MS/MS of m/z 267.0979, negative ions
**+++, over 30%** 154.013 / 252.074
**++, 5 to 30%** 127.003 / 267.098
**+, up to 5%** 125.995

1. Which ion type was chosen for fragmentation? [M-H]-
2. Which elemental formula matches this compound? C13H17FN2OS
3. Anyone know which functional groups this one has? amide; aniline nitrogen; thioether; benzene ring; aryl fluoride
4. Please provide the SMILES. CSc1ccc(NCC(=O)NCC2CC2)cc1F
5. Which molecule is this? N-(cyclopropylmethyl)-2-{[3-fluoro-4-(methylsulfanyl)phenyl]amino}acetamide
6. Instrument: Bruker timsTOF Pro 2
7. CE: 20/40/60 eV combined
8. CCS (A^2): 166.9
